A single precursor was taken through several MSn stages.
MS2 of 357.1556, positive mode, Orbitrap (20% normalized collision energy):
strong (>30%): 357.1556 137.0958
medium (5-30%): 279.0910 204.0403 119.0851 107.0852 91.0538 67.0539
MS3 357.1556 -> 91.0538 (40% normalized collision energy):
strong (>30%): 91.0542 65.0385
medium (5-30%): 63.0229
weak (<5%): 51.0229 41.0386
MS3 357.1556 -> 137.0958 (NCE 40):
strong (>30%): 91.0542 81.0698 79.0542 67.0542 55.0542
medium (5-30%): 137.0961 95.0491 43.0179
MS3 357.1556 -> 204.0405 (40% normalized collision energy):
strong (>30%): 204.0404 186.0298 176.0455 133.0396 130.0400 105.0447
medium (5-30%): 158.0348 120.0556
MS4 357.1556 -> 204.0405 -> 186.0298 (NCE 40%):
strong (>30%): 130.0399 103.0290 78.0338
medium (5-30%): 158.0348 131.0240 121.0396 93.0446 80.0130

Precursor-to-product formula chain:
C18H21N4O4+ -(C11H14N4O4)-> C7H7+
C18H21N4O4+ -(C9H8N4O3)-> C9H13O+
C18H21N4O4+ -(C9H15NO)-> C9H6N3O3+ -(H2O)-> C9H4N3O2+
Question: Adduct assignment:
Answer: [M+H]+
Question: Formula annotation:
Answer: C18H20N4O4
Question: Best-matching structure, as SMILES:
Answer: Cc1cc(C(=O)NC2C3CCOC3C23CCC3)nc2[nH]c(=O)[nH]c(=O)c12
